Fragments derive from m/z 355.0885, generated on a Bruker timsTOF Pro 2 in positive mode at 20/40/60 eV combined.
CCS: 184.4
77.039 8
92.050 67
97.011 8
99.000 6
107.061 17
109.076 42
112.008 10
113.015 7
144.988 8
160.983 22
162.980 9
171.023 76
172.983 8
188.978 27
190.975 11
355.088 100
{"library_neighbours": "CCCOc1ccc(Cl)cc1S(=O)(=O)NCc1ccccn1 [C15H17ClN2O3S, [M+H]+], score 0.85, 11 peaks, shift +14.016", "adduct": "[M+H]+", "formula": "C16H19ClN2O3S", "precursor_ion": "C16H20ClN2O3S+", "fragments": "188.978 C7H6ClO2S+, 160.983 C6H6ClOS+, 109.076 C6H9N2+, 107.061 C6H7N2+, 92.050 C6H6N+", "smiles": "CCCOc1cc(C)c(Cl)cc1S(=O)(=O)NCc1ccccn1"}
